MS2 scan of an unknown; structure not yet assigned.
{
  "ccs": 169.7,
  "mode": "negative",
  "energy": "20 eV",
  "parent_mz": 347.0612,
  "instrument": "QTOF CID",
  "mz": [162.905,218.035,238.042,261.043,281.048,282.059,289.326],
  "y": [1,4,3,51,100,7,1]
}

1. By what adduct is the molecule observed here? [M+HCOO]-
2. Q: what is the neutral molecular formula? C13H13ClF2N2O2
3. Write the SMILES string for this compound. Cc1ccc(C(=O)N2CC(F)CC2C(N)=O)c(F)c1Cl
4. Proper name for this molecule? (2S,4R)-1-(3-chloro-2-fluoro-4-methylbenzoyl)-4-fluoropyrrolidine-2-carboxamide
